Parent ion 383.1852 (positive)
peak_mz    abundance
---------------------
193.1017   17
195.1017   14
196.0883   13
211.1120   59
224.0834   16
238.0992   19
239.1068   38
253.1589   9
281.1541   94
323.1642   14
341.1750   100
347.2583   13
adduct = [M+H-2H2O]+
neutral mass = 418.1992
candidate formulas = C23H30O7 (-0.2 ppm), C16H30N6O5S (-1.9 ppm), C21H30ClF3N2O (-2.0 ppm); 59 CHNOPSFCl formulas within 5 ppm
formula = C23H30O7
fragments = 341.1750 C21H25O4+; 281.1541 C19H21O2+; 211.1120 C15H15O+
neutral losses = C2H2O (ketene) to 341.1750
smiles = COC(=O)C1(C)CCC(=O)C2(C)c3c(O)cc(C(C)C)cc3C(O)C(OC(C)=O)C12
instrument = Orbitrap ID-X
collision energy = NCE 20/30/60 merged
